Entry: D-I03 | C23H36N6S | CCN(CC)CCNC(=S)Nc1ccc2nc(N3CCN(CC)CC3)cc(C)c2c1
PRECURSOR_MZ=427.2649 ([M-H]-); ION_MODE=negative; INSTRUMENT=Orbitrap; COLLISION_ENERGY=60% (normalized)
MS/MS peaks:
171.0801:49 184.0874:10 196.0879:33 197.0955:100 211.0983:9 269.1770:60
